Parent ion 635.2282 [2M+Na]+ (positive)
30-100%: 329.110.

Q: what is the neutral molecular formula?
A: C16H19FN2OS
Q: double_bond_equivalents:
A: 8
Q: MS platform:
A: Bruker timsTOF Pro 2
Q: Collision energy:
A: 20/40/60 eV combined
Q: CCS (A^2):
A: 260.9
